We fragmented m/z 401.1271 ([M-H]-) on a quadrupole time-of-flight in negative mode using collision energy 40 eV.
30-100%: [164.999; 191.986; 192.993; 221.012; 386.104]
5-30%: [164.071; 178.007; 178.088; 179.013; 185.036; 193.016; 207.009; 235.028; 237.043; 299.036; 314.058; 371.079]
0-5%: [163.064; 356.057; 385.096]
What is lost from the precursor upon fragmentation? CH3 (a methyl radical) to 386.104. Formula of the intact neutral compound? C21H23ClN2O4. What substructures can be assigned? amide; methoxy; benzene ring; indole; aryl chloride. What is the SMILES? COc1cc2c(C(=O)N(C)Cc3cc(OC)c(OC)cc3C)c[nH]c2cc1Cl.
